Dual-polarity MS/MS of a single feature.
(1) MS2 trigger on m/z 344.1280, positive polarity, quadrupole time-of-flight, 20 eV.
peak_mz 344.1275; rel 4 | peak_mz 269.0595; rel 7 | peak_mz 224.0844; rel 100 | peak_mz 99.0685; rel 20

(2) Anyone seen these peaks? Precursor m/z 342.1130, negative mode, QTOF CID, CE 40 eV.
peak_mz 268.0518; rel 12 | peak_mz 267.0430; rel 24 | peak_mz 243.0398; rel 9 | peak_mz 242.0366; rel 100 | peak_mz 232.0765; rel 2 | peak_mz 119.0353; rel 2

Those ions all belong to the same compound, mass 343.1207 from 344.1280 as [M+H]+, 343.1203 from 342.1130 as [M-H]-.
Question: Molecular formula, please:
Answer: C17H18ClN5O
Question: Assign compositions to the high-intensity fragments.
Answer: from the [M-H]- precursor, 267.0430 C14H8ClN4-
Question: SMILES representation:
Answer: CN1CCOC(C(Nc2cnc(C#N)cn2)c2ccc(Cl)cc2)C1
